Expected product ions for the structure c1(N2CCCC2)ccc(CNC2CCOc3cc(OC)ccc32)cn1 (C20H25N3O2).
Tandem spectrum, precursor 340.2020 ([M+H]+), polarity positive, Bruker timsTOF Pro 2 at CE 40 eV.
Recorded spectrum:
163.1236  1000, 161.1082  181, 178.0869  71, 176.1189  67, 134.0968  53, 149.1082  40, 148.0999  25, 121.0773  25
